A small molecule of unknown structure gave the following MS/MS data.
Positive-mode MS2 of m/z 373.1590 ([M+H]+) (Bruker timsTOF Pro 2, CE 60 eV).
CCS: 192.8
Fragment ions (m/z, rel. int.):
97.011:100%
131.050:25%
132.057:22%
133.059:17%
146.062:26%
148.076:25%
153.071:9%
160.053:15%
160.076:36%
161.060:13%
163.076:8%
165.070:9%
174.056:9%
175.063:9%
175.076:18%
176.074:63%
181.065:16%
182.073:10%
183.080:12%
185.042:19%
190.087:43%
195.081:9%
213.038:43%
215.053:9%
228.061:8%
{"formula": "C20H24N2O3S", "smiles": "C=CCNC(=O)CN1CCc2cc(OC)c(OC)cc2C1c1cccs1"}
